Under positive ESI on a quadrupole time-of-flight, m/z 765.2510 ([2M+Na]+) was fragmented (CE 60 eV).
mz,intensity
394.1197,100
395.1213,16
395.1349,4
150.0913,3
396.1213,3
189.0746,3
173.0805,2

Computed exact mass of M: 371.1304
Top-ranked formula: C19H21N3O3S
What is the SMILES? Cc1ccc(-n2cc(S(=O)(=O)N(CC(C)O)c3ccccc3)cn2)cc1
